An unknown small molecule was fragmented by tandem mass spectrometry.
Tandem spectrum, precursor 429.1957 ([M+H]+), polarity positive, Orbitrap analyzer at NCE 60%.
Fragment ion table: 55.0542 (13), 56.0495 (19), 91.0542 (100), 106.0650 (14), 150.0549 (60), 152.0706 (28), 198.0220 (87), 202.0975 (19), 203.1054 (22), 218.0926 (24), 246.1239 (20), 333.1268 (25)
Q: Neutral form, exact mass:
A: 428.1882
Q: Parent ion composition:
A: C22H29N4O3S+
Q: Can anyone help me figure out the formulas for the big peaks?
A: 202.0975 C11H12N3O+, 91.0542 C7H7+, 56.0495 C3H6N+
Q: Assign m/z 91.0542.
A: C7H7+
Q: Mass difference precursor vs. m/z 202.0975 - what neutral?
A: C11H17NO2S
Q: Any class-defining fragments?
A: 91.0542 = benzyl/tropylium
Q: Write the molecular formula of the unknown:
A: C22H28N4O3S
Q: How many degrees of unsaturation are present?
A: 11
Q: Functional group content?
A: sulfonamide, benzene ring
Q: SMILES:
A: CCN(Cc1ccccc1)S(=O)(=O)c1c(C)c(-c2nnc(C3CCC3)o2)n(C)c1C
